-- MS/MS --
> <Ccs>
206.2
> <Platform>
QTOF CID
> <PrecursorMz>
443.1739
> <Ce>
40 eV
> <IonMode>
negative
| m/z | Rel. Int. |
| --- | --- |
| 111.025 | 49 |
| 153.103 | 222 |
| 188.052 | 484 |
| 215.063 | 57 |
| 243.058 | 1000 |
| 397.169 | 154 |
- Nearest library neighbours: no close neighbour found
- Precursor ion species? [M+HCOO]-
- Empirical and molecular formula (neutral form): C21H23FN4O3
- Loss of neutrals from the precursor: CH2O2 (formic acid from the adduct) to 397.169
- Can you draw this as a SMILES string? CN1CC2C(CCCN2C(=O)NCc2ccnc(Oc3ccc(F)cc3)c2)C1=O
